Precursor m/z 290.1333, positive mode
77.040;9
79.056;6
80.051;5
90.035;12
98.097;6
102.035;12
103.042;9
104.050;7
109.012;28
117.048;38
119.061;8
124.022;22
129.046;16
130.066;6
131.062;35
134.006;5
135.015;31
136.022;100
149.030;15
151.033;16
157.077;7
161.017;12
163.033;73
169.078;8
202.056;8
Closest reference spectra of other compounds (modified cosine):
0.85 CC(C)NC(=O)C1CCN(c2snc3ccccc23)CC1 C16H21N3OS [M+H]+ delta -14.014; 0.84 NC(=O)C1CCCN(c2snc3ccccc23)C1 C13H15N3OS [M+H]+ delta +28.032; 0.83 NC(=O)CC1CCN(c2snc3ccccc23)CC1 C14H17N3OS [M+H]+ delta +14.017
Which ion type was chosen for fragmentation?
[M+H]+
Formula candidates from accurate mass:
C12H20FN3O2S (0.0 ppm), C20H16FN (-2.3 ppm), C15H19N3OS (+3.9 ppm), C17H20ClNO (+9.3 ppm); 27 CHNOPSFCl formulas within 10 ppm
Suggest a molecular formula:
C15H19N3OS
Exercise: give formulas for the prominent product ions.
202.056 C11H10N2S+, 163.033 C8H7N2S+, 161.017 C8H5N2S+, 151.033 C7H7N2S+, 136.022 C7H6NS+, 135.015 C7H5NS+, 119.061 C7H7N2+, 77.040 C6H5+
Are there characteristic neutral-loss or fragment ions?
77.040 = phenyl
Structure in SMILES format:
CC(=O)NCC1CCN(c2snc3ccccc23)CC1
MS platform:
Bruker timsTOF Pro 2
CE:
60 eV
Collision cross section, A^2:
166.8
